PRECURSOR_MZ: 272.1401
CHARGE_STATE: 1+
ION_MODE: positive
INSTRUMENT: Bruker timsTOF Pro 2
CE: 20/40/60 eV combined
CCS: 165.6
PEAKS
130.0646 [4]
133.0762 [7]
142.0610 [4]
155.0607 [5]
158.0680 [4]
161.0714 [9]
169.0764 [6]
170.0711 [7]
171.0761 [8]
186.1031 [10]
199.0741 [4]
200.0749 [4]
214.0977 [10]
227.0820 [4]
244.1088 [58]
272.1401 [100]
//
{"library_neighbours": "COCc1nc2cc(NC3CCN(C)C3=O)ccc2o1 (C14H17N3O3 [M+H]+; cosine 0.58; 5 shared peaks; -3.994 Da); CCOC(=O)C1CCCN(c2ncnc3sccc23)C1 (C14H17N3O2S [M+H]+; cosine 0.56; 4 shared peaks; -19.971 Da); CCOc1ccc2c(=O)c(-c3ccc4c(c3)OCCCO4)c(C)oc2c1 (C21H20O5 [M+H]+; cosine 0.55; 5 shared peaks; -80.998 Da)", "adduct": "[M+H]+", "formula": "C15H17N3O2", "fragments": "244.1088 C13H14N3O2+; 214.0977 C12H12N3O+; 186.1031 C11H12N3+", "neutral_losses": "C2H4 (ethylene) to 244.1088", "smiles": "Cn1[nH]c(C2CCC2)c(-c2ccc3c(c2)OCO3)c1=N"}
